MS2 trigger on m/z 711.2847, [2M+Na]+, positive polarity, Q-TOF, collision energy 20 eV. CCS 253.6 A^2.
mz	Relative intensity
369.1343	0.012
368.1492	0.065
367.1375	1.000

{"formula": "C17H20N4O4"}
